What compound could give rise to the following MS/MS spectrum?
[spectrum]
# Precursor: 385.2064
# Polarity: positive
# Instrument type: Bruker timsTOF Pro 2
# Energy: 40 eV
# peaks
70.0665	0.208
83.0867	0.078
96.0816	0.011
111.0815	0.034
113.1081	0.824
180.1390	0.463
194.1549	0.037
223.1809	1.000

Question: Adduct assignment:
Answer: [M+H]+
Question: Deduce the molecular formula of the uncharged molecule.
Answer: C21H28N4OS
Question: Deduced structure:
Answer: O=C(CC1CCCC1)NC1CCN(Cc2nnc(-c3ccccc3)s2)CC1
Question: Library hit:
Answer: 2-cyclopentyl-N-{1-[(5-phenyl-1,3,4-thiadiazol-2-yl)methyl]piperidin-4-yl}acetamide
